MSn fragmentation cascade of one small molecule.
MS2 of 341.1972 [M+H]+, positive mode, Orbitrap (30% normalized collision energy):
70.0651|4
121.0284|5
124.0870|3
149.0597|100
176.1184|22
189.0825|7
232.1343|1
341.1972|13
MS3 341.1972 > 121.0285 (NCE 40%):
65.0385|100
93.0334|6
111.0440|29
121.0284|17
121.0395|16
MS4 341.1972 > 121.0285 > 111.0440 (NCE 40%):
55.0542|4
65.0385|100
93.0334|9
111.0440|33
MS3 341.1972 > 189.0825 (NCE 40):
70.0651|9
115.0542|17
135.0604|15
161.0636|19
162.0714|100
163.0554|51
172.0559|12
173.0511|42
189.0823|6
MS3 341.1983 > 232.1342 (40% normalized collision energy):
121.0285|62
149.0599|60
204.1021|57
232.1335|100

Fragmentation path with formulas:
C19H25N4O2+ -(C12H20N4)-> C7H5O2+
C19H25N4O2+ -(C5H7N3)-> C14H18NO2+
formula	C19H24N4O2
smiles	CCOc1ccc(C(=O)NC2CCCN(c3ccc(C)nn3)C2)cc1
